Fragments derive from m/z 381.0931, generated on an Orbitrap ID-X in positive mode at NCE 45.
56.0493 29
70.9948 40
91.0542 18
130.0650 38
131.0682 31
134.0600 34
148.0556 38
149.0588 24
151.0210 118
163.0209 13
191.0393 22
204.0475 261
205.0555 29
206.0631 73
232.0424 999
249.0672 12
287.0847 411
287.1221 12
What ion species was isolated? [M+H]+
Which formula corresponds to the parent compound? C17H20N2O4S2
Into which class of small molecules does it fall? Carboxylic acids and derivatives / Amino acids, peptides, and analogues
Tentative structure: COc1cccc(-c2nc(C)c(C(=O)NC(CCSC)C(=O)O)s2)c1
